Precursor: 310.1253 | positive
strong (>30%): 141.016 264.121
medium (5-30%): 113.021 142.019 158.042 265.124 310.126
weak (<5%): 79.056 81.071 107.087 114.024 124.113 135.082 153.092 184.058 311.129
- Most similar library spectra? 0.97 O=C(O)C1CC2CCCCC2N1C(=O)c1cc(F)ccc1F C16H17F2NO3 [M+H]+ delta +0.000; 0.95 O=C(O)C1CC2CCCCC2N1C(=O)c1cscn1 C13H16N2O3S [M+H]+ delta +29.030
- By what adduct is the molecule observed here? [M+H]+
- Which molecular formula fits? C16H17F2NO3
- Give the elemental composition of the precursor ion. C16H18F2NO3+
- Anyone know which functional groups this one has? carboxylic acid, amide, benzene ring, pyrrolidine, aryl fluoride
- Proposed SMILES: O=C(c1cccc(F)c1F)N1C(C(=O)O)CC2CCCCC21
- Give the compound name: 1-(2,3-difluorobenzoyl)-octahydro-1H-indole-2-carboxylic acid
- MS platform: Bruker timsTOF Pro 2
- Collision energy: stepped 20/40/60 eV
- Collision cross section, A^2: 164.4
